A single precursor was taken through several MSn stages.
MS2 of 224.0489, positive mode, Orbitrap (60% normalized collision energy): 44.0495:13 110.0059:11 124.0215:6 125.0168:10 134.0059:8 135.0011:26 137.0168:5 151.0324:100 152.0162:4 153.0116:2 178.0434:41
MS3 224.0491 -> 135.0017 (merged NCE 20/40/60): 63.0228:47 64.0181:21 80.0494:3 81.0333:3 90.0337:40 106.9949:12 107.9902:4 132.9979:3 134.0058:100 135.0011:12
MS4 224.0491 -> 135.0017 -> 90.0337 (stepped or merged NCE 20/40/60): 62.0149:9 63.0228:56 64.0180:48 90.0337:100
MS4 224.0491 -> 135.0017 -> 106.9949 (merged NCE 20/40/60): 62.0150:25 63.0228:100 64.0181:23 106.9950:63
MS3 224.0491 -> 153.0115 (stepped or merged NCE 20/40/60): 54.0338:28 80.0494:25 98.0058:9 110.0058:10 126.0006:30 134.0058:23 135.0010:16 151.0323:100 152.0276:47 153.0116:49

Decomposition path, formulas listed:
C9H10N3O2S+ -(C3H7NO2)-> C6H3N2S+ -(N2)-> C6H3S+
- Precursor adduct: [M+H]+
- Formula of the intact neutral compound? C9H9N3O2S
- What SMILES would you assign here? CC(Nc1ncnc2sccc12)C(=O)O
